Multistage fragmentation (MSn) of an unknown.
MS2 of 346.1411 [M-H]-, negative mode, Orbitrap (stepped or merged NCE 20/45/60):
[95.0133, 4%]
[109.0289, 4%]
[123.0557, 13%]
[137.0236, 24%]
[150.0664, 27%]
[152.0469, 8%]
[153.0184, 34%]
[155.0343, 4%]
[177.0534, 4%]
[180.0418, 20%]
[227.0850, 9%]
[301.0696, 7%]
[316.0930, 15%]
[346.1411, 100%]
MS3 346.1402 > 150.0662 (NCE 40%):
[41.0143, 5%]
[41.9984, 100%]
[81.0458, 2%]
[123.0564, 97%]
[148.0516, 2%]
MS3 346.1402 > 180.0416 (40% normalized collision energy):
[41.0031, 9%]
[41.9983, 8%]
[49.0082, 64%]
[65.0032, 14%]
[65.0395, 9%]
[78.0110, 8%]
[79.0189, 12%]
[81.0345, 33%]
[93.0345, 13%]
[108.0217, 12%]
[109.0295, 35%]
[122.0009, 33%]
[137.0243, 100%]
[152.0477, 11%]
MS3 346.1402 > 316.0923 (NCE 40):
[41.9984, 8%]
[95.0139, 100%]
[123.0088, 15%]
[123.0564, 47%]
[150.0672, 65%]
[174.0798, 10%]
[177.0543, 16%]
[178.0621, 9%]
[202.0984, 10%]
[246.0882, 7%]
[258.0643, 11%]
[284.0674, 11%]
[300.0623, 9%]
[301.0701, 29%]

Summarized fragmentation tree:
C17H20N3O5- -(C10H12O4)-> C7H8N3O-
C17H20N3O5- -(C2H6)-> C15H14N3O5-
FORMULA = C17H21N3O5
SMILES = COc1cc(C(=O)NCc2nc(=O)c(C)c(C)[nH]2)cc(OC)c1OC
